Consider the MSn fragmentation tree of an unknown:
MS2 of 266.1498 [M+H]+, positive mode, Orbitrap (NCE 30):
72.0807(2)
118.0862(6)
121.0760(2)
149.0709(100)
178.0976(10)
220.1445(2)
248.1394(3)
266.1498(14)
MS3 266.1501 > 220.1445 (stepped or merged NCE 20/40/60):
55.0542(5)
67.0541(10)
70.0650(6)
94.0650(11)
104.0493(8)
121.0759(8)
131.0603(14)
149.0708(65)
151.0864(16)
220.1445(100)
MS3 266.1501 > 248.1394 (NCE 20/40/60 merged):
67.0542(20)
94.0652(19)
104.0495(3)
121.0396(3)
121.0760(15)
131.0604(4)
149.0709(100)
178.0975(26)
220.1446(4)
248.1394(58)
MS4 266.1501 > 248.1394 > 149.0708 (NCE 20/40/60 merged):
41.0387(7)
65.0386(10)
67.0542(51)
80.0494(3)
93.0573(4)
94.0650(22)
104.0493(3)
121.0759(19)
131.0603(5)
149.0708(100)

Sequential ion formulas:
C13H20N3O3+ -(CH2O2)-> C12H18N3O+
C13H20N3O3+ -(H2O)-> C13H18N3O2+ -(C5H9NO)-> C8H9N2O+
Question: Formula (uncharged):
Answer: C13H19N3O3
Question: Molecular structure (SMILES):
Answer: CC(C)c1ncncc1C(=O)NCC(C)(C)C(=O)O
Question: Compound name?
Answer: 2,2-dimethyl-3-{[4-(propan-2-yl)pyrimidin-5-yl]formamido}propanoic acid
